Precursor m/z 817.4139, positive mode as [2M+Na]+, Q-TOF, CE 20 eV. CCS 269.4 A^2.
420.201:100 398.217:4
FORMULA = C21H27N5O3
FRAGMENTS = 420.201 C21H27N5NaO3+
